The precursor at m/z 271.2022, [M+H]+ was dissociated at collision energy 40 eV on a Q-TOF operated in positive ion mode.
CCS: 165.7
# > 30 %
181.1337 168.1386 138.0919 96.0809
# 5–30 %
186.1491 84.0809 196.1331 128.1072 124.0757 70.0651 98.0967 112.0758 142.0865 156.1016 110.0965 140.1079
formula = C14H26N2O3
name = N-cyclopropyl-1-(2,3-dihydroxy-3-methylbutyl)piperidine-3-carboxamide
smiles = CC(C)(O)C(O)CN1CCCC(C(=O)NC2CC2)C1
